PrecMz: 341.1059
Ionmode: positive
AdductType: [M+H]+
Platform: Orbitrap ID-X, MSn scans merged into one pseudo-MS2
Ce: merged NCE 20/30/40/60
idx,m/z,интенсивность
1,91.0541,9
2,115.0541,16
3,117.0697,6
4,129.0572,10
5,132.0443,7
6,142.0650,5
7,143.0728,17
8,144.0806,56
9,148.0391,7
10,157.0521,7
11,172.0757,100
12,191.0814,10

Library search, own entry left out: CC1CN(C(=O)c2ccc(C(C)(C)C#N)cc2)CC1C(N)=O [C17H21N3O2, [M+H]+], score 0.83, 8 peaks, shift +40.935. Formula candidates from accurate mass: C12H17ClN8S (+0.2 ppm), C10H19ClFN6O2P (+1.9 ppm), C19H17ClN2O2 (+2.3 ppm), C17H22ClO3P (-2.6 ppm), C17H13FN4O3 (+4.3 ppm); 46 CHNOPSFCl formulas within 5 ppm. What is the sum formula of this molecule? C19H17ClN2O2. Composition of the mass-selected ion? C19H18ClN2O2+. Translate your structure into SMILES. Cc1ccc2cc(CN(C)C(=O)c3cccc(Cl)c3)c(=O)[nH]c2c1.
